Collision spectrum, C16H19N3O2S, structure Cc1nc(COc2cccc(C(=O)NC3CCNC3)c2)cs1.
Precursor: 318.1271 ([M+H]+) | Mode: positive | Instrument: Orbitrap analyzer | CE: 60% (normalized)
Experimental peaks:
70.0648;0.11
70.9946;0.54
112.0211;1.00
121.0280;0.12
130.0318;0.12
135.0259;0.14
163.0208;0.19
176.0525;0.12
